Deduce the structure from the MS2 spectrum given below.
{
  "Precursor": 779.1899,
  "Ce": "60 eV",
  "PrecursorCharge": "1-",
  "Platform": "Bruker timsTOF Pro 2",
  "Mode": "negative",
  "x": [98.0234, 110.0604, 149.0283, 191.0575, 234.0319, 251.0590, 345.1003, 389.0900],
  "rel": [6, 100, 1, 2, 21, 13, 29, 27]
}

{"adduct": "[2M-H]-", "formula": "C19H19ClN2O5", "smiles": "C1(=O)CC(C(=O)NCc2cc(C(=O)O)c(C)o2)C(c2cccc(Cl)c2)N1C"}
